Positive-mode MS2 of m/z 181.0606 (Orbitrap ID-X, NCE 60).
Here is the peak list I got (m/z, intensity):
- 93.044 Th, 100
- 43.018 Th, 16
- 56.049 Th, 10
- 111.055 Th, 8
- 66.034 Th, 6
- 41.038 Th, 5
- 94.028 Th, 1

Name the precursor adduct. [M+H]+
Determine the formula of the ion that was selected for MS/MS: C8H9N2O3+
Peak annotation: 111.055 C5H7N2O+, 93.044 C5H5N2+, 43.018 C2H3O+
Propose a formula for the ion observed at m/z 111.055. C5H7N2O+
Loss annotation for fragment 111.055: C3H2O2
State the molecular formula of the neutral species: C8H8N2O3
Q: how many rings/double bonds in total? 6
Which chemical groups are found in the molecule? carboxylic acid; amide; pyridine
What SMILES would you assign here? OC(=O)c1cccc(NC(C)=O)n1
Name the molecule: 6-Acetamidopicolinic acid
